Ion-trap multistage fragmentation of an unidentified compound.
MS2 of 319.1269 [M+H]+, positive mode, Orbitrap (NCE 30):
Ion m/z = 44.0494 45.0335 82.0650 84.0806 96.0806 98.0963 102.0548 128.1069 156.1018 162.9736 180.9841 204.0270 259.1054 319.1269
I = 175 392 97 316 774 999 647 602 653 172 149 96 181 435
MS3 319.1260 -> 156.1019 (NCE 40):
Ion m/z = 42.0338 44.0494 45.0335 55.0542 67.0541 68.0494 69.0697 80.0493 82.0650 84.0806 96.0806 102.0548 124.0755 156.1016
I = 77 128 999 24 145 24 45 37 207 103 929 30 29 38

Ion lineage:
C14H18F3N2O3+ -(C6H4F3NO)-> C8H14NO2+
FORMULA	C14H17F3N2O3
SMILES	C(F)(F)(F)c1cccc(OCC2CCN(C(=O)COC)C2)n1
